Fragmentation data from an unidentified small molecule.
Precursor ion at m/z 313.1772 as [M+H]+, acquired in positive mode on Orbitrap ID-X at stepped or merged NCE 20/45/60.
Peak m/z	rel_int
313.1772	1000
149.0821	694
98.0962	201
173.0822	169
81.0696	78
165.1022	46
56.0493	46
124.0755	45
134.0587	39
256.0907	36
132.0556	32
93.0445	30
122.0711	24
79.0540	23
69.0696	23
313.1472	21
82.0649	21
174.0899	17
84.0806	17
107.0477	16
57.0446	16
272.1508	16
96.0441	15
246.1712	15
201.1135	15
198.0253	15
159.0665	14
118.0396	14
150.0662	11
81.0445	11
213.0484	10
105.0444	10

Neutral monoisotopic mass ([M+H]+): 313.1772 - 1.0073 = 312.1699 Da
Tolerance 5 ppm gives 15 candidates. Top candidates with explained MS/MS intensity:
C16H20N6O +0.2 ppm, 96%
C8H22ClFN10 -0.7 ppm, 32%
C13H21FN6O2 -3.5 ppm, 85%
C15H24N2O5 +4.5 ppm, 35%
Scoring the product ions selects C16H20N6O (mass error +0.2 ppm, RDBE 10).
Fragments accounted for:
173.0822 C9H9N4+, loss of C7H12N2O
165.1022 C9H13N2O+, loss of C7H8N4
149.0821 C7H9N4+, loss of C9H12N2O
134.0587 C6H6N4+, loss of C10H15N2O
132.0556 C7H6N3+, loss of C9H15N3O
124.0755 C7H10NO+, loss of C9H11N5
98.0962 C6H12N+, loss of C10H9N5O
81.0696 C6H9+, loss of C10H12N6O
56.0493 C3H6N+, loss of C13H15N5O
Which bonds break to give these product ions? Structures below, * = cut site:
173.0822 *CC(*)N(C)c1ncnc2[nH]ccc12
165.1022 *C1CN(C(=O)CC#N)CCC1C
149.0821 *N(C)c1ncnc2[nH]ccc12
134.0587 *N(*)c1ncnc2[nH]ccc12
Structure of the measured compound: Tofacitinib, C16H20N6O, CC1CCN(C(=O)CC#N)CC1N(C)c1ncnc2[nH]ccc12.
What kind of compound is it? N-acylpiperidines
